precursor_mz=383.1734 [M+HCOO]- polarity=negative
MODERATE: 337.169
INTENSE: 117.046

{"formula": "C19H22N4O2", "fragments": "337.169 C19H21N4O2-; 117.046 C7H5N2-", "rdbe": "11", "smiles": "COc1ccc(CNC(=O)NCCCn2cnc3ccccc32)cc1", "instrument": "Bruker timsTOF Pro 2", "collision_energy": "20 eV", "ccs": "194.5"}
